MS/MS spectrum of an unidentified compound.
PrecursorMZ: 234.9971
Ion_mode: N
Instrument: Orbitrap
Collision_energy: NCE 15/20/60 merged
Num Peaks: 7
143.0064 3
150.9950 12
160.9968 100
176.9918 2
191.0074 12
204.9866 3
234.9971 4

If [M-H]- is correct, the neutral compound is 234.9971 + 1.0073 = 236.0044 Da.
The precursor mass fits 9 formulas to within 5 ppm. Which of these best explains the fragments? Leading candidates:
C12H6ClFO2 +1.4 ppm, 11%
C8H7F2O4P -2.6 ppm, 100%
C9H7ClF2O3 -3.4 ppm, 100%
Coverage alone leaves C9H7ClF2O3 and C8H7F2O4P tied. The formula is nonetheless C9H7ClF2O3 (-3.4 ppm, RDBE 5).
Top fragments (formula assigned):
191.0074 C8H6ClF2O-, loss of carbon dioxide (CO2)
160.9968 C7H4ClF2-, loss of C2H2O3
150.9950 C8H4ClO-, loss of CH2F2O2
The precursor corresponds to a C9H7ClF2O3 species with structure COc1ccc(Cl)cc1C(F)(F)C(=O)O.
